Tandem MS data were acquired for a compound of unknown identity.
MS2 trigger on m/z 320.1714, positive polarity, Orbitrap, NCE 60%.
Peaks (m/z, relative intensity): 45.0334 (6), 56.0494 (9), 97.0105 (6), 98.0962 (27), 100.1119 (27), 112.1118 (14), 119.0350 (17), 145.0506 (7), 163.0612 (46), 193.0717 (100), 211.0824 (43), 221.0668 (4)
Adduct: [M+H]+
Formula: C15H21N5O3
Smiles: CC1CCN(C(=O)Cn2cnc3c(cnn3CCO)c2=O)CC1
